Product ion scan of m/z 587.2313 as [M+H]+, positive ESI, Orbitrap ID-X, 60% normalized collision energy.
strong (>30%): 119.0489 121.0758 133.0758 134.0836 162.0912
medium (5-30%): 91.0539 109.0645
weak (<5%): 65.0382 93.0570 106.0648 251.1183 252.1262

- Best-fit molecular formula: C32H34N4O5S
- 2D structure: c1(OC)ccc(-c2cccc(C(=O)N(C)C)c2)cc1S(=O)(=O)Nc1cccc(NCCNC(=O)c2cccc(C)c2)c1
- Chemical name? Orexin 2 Receptor Agonist
